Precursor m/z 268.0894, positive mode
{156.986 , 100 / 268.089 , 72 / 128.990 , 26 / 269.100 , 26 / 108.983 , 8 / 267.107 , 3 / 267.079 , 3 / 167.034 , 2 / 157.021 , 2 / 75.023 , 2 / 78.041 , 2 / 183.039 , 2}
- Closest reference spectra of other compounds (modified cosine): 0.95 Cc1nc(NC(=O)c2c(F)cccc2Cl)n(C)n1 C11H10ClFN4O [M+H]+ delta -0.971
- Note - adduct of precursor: [M+H-NH3]+
- What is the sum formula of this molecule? C14H18ClFN2O
- Top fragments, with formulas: 156.986 C7H3ClFO+; 128.990 C6H3ClF+; 108.983 C6H2Cl+
- Write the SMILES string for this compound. CC(N)C1CCCCN1C(=O)c1ccc(Cl)cc1F
- Assigned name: 1-[1-(4-chloro-2-fluorobenzoyl)piperidin-2-yl]ethan-1-amine
- MS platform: Bruker timsTOF Pro 2
- Energy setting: stepped 20/40/60 eV
- CCS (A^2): 153.1
